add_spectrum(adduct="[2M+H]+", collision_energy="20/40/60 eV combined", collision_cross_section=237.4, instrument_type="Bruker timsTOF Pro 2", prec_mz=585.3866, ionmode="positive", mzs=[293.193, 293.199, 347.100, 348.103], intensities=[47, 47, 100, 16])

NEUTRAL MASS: 292.1899
FORMULA: C15H24N4O2
PRECURSOR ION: C30H49N8O4+
FRAGMENTS: 293.199 C15H25N4O2+
